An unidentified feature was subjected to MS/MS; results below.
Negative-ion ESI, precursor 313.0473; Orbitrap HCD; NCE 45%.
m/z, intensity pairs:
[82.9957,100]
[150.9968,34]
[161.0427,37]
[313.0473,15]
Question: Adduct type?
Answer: [M-H]-
Question: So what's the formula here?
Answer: C16H14N2OS2
Question: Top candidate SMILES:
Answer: Cc1ccc(C)c(-c2csc(NC(=O)c3cccs3)n2)c1
